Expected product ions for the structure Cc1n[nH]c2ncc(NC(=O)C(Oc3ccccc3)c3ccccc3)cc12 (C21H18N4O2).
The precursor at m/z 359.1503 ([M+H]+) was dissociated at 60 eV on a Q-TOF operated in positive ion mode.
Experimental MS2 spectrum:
strong (>30%): 121.064 [C8H9O+] 148.075
medium (5-30%): 80.038 94.053 107.048 [C7H7O+] 120.056 [C6H6N3+] 222.100 236.107 237.114 [C14H13N4+]
weak (<5%): 93.046 187.063 [C9H7N4O+] 235.099 [C14H11N4+]
